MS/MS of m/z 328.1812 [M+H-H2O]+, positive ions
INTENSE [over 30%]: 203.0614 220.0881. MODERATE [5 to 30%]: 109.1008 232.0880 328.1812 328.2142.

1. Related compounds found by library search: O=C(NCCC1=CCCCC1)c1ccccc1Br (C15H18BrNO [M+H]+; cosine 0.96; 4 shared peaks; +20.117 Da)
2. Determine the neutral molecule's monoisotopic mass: 345.1853
3. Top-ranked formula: C19H24FN3O2
4. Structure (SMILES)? Cn1cc(-c2ccc(F)c(C(=O)NCC3(C)CCCCC3O)c2)cn1
5. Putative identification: 2-fluoro-N-[(2-hydroxy-1-methylcyclohexyl)methyl]-5-(1-methyl-1H-pyrazol-4-yl)benzamide
6. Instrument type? Orbitrap ID-X
7. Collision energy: NCE 20%
